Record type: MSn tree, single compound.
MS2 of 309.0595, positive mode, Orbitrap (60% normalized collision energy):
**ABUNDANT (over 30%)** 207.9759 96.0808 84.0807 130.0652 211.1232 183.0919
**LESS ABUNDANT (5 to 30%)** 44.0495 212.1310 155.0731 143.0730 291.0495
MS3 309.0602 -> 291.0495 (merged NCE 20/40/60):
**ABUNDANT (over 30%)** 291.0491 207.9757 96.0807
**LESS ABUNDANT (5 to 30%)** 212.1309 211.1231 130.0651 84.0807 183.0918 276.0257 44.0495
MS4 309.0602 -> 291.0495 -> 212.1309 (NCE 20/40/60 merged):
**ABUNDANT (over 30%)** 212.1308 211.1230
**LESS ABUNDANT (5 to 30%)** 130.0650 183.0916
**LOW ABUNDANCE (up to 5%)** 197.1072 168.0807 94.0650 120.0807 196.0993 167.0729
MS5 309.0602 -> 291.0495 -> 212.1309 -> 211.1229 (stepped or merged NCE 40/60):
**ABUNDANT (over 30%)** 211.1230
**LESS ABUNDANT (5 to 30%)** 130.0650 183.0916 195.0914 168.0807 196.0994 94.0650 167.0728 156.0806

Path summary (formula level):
C14H18BrN2O+ -(H2O)-> C14H16BrN2+ -(Br)-> C14H16N2+ -(H)-> C14H15N2+
Ion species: [M+H]+
What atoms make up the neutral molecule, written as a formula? C14H17BrN2O
Structure, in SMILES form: CN1CCCC1C(O)c1c[nH]c2ccc(Br)cc12
